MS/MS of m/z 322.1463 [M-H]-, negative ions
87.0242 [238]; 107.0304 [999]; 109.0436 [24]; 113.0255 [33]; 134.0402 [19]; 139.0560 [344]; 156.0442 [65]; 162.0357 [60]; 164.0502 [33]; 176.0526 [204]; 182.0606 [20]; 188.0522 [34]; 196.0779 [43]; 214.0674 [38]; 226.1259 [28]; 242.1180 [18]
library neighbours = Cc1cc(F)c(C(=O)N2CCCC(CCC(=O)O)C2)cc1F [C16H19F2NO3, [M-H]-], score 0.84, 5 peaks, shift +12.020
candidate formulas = C17H22FNO4 (+0.9 ppm), C12H26ClN5OS (-3.4 ppm), C20H21NO3 (+4.4 ppm), C15H27F2NS2 (-5.3 ppm), C14H26FNO4S (-9.5 ppm); 31 CHNOPSFCl formulas within 10 ppm
formula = C17H22FNO4
smiles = C1CCN(C(=O)c2ccc(F)c(COC)c2)CC1CCC(=O)O
name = 3-{1-[4-fluoro-3-(methoxymethyl)benzoyl]piperidin-3-yl}propanoic acid
instrument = Bruker timsTOF Pro 2
collision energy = 60 eV
ccs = 176.0
